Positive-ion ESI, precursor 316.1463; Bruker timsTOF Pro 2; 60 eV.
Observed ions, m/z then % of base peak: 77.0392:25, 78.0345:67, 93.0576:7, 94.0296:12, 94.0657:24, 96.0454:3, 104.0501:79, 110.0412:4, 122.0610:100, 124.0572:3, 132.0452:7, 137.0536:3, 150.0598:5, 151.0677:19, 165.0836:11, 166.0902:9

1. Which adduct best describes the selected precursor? [M+H]+
2. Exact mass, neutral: 315.1383
3. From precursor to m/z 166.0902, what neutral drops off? C8H8NO2
4. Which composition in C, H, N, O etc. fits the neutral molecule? C17H18FN3O2
5. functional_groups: amide, aniline nitrogen, benzene ring, pyridine, aryl fluoride
6. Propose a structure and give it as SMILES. n1cccc(OCC)c1C(=O)N1CCN(C)c2ccc(F)cc21
